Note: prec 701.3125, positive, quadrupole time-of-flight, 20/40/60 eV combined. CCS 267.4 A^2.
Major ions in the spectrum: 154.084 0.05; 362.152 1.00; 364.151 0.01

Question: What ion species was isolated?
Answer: [2M+Na]+
Question: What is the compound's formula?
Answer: C16H25N3O3S
Question: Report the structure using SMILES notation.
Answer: C1CN(C(=O)Nc2nc3c(s2)CCCCCC3)CC(COC)O1
